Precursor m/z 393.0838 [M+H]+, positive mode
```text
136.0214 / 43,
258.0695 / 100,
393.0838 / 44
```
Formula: C20H16N4OS2
Fragments: 258.0695 C13H12N3OS+; 136.0214 C7H6NS+
Smiles: Cc1ccccc1-n1nc2c(c1NC(=O)c1nc3ccccc3s1)CSC2
Instrument: Orbitrap ID-X
Collision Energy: 20% (normalized)
